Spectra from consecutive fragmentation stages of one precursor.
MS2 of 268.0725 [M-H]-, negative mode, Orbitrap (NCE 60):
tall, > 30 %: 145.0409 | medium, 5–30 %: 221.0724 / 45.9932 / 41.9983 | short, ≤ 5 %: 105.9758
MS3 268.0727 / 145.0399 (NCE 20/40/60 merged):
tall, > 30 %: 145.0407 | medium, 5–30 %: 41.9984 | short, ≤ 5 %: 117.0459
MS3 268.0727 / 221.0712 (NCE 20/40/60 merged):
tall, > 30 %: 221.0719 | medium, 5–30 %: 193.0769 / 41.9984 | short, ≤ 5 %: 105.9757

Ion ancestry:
C14H10N3O3-, minus C6H5NO2 gives C8H5N2O-
C14H10N3O3-, minus HNO2 gives C14H9N2O-
1. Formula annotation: C14H11N3O3
2. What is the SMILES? O=[N+]([O-])c1ccc(C2NC(=O)c3ccccc3N2)cc1
3. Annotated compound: 2-(4-nitrophenyl)-2,3-dihydroquinazolin-4(1h)-one
